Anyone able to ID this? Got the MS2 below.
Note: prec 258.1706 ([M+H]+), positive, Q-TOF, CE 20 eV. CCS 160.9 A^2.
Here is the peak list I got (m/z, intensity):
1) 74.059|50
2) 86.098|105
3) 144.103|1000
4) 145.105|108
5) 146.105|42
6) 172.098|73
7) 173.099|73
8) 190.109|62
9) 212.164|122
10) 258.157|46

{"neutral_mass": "257.1627", "precursor_ion": "C13H24NO4+", "fragments": "172.098 C8H14NO3+, 144.103 C7H14NO2+, 86.098 C5H12N+", "formula": "C13H23NO4", "groups": "carboxylic acid; amide", "smiles": "CC(C)(C)C(NC(=O)COC1CCCC1)C(=O)O"}
